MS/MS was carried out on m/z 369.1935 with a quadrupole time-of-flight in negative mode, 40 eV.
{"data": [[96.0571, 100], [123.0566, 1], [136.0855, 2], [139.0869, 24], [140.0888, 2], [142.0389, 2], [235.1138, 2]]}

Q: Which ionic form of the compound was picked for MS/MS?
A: [M+HCOO]-
Q: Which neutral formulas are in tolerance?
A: C11H26ClFN8 (0.0 ppm), C19H24N4O (+0.9 ppm), C13H26F2N4O3 (-6.2 ppm), C15H30ClFN2O2 (-8.3 ppm); 25 CHNOPSFCl formulas within 10 ppm
Q: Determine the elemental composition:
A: C19H24N4O
Q: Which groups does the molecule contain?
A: urea; benzene ring; imidazole; alkyne
Q: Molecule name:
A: 3-(4-methylpent-1-yn-3-yl)-1-{[1-(2-phenylethyl)-1H-imidazol-2-yl]methyl}urea
Q: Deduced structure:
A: C#CC(NC(=O)NCc1nccn1CCc1ccccc1)C(C)C
